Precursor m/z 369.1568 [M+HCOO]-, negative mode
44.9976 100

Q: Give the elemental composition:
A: C18H20N4O2
Q: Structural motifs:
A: methoxy, benzene ring
Q: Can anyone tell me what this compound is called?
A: N-[3-methoxy-4-(2-phenylethoxy)benzyl]-4H-1,2,4-triazol-4-amine
Q: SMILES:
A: COc1cc(CNn2cnnc2)ccc1OCCc1ccccc1
Q: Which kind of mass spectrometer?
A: Orbitrap ID-X
Q: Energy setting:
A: 60% (normalized)
